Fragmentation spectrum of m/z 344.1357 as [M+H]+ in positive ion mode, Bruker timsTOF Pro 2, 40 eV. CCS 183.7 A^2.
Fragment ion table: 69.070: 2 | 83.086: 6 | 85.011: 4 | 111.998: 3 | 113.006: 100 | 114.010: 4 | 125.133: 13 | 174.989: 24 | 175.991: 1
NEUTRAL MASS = 343.1276
PRECURSOR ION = C16H26NO3S2+
FRAGMENTS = 174.989 C6H7O2S2+; 125.133 C9H17+; 83.086 C6H11+
FORMULA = C16H25NO3S2
SMILES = CC1CCC(C)(C(=O)NCc2ccc(S(C)(=O)=O)s2)C1(C)C
